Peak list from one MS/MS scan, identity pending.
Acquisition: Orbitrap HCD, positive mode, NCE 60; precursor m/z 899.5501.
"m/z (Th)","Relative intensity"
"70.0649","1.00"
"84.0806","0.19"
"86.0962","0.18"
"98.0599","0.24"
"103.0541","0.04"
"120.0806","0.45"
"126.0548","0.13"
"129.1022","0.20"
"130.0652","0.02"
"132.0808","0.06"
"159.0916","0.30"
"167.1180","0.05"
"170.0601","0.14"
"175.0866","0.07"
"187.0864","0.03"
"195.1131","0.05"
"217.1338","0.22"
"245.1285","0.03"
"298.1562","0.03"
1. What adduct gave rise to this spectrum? [M+H]+
2. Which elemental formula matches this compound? C48H70N10O7
3. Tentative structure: CCC(C)C(NC(=O)C(N)CC(C)C)C(=O)N1CCCC1C(=O)N1CCCC1C(=O)NC(Cc1ccccc1)C(=O)NC(Cc1c[nH]c2ccccc12)C(=O)NC(CCCCN)C(N)=O
